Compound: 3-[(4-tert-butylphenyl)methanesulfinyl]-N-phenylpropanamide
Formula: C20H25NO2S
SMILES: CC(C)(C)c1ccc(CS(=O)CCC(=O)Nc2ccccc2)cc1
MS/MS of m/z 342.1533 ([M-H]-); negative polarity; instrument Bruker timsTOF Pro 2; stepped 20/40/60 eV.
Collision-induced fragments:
strong, over 30% | 195.0359 [C9H9NO2S-], 146.0614 [C9H8NO-]
medium, 5 to 30% | 176.0173 [C9H6NOS-], 178.0331 [C9H8NOS-], 92.0504 [C6H6N-]
weak, up to 5% | 177.0743 [C11H13S-], 249.0954 [C14H17O2S-], 201.1285, 74.9910 [C2H3OS-], 148.0219 [C8H6NS-], 132.0447 [C8H6NO-], 292.1714
CCS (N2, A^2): 190.9
